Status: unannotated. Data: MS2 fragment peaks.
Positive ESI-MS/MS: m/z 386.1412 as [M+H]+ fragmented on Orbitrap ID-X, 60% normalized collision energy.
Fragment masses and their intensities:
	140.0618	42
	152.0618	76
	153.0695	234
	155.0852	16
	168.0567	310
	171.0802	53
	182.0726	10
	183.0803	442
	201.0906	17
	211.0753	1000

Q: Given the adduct [M+H]+, what is the neutral mass? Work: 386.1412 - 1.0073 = 385.1339 Da.
Note: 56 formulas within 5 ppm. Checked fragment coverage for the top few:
C21H23NO4S -2.2 ppm, 100%
C19H17F2N5O2 -2.9 ppm, 100%
C21H20FNO5 +3.6 ppm, 100%
C21H23NO4S and C19H17F2N5O2 tie on the fragments. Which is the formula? C21H23NO4S (-2.2 ppm, RDBE 11).
Can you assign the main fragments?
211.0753 C14H11O2+, loss of C7H13NO2S
183.0803 C13H11O+, loss of C8H13NO3S
171.0802 C12H11O+, loss of C9H13NO3S
168.0567 C12H8O+, loss of C9H16NO3S
153.0695 C12H9+, loss of C9H15NO4S
152.0618 C12H8+, loss of C9H16NO4S
140.0618 C11H8+, loss of C10H16NO4S
These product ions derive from COC(=O)CSC1CCN(C(=O)c2ccc(-c3cccc(OC)c3)cc2)C1, molecular formula C21H23NO4S.
Note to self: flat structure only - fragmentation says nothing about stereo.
